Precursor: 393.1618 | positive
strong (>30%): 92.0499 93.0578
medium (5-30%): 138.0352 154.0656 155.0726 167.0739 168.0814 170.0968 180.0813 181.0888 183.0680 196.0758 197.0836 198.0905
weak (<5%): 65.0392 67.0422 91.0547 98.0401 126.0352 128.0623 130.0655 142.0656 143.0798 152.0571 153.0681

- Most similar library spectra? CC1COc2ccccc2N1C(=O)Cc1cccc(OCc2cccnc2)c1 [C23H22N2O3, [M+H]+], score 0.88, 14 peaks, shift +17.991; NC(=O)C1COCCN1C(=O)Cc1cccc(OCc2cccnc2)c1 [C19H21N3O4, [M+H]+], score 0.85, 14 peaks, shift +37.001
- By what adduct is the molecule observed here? [M+H]+
- Possible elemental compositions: C23H21FN2O3 (+2.3 ppm), C13H19F3N8O3 (+3.3 ppm), C13H27F2N2O7P (+5.4 ppm), C13H22ClF5N6 (+7.8 ppm); 129 CHNOPSFCl formulas within 10 ppm
- Identify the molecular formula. C23H21FN2O3
- Formula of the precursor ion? C23H22FN2O3+
- Which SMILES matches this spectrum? C(Oc1cccc(CC(=O)N2CC(C)Oc3cc(F)ccc32)c1)c1cccnc1
- Instrument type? Bruker timsTOF Pro 2
- Collision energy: 60 eV
- Collision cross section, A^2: 182.4
